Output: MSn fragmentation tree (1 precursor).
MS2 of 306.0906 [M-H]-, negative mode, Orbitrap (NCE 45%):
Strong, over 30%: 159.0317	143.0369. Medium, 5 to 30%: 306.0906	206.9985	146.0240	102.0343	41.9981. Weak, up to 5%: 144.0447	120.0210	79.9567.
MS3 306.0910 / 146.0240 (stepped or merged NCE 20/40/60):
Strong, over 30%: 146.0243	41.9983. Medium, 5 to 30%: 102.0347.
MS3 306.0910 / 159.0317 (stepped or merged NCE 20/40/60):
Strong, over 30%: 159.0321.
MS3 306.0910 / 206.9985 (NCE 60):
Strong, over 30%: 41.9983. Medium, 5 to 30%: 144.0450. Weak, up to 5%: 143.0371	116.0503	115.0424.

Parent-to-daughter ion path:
C14H16N3O3S-, minus C5H11N2 gives C9H5NO3S-
Q: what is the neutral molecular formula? C14H17N3O3S
Tentative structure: O=c1[nH]ccc2c(S(=O)(=O)N3CCCNCC3)cccc12
Any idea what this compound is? Hydroxyfasudil
